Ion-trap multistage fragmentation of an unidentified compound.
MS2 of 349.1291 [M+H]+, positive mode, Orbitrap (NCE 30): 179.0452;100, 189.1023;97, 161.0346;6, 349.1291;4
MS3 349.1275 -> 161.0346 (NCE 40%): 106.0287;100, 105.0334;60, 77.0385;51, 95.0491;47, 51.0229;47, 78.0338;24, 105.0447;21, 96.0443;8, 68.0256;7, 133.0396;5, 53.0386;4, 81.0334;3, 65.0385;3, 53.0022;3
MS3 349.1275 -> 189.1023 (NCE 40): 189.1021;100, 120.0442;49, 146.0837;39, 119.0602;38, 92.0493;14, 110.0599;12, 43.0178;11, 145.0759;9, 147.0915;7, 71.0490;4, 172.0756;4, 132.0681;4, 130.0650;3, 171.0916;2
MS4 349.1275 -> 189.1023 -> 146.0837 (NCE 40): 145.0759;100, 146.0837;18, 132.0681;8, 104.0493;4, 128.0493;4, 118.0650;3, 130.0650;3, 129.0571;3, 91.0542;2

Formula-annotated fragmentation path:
C19H17N4O3+ -(C11H12N2O)-> C8H5N2O2+
C19H17N4O3+ -(C8H4N2O2)-> C11H13N2O+ -(C2H3O)-> C9H10N2+
Top-ranked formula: C19H16N4O3
In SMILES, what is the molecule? Cc1nc(-c2cccc(NC(=O)c3cc(-c4ccco4)[nH]n3)c2)oc1C
